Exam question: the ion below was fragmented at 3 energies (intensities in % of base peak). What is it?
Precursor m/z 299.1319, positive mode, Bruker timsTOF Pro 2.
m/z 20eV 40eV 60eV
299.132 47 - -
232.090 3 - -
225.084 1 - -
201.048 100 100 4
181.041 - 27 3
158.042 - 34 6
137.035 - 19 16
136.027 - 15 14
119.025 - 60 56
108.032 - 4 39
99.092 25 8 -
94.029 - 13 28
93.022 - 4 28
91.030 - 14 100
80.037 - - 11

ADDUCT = [M+H]+
FRAGMENTS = 201.048 C8H7F2N2O2+, 181.041 C8H6FN2O2+, 158.042 C7H6F2NO+, 137.035 C6H5N2O2+, 136.027 C6H4N2O2+, 99.092 C5H11N2+, 94.029 C5H4NO+, 80.037 C4H4N2+
FORMULA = C13H16F2N4O2
SMILES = CC(CC#N)N(C)C(=O)Nc1cccc(OCC(F)F)n1
